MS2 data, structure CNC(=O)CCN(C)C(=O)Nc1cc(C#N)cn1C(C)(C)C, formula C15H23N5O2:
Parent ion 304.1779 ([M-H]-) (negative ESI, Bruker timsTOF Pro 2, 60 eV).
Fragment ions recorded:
72.046 27
77.016 3
106.042 100
132.021 36
CCS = 178.3
